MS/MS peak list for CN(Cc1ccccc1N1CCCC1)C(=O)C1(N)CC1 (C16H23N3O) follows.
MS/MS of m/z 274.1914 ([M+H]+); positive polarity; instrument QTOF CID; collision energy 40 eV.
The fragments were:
mass/charge|norm. int.
91.0550|11.3
117.0589|3.4
118.0658|21.7
130.0663|2.7
145.0888|2.6
158.0976|8.9
160.1130|100.0
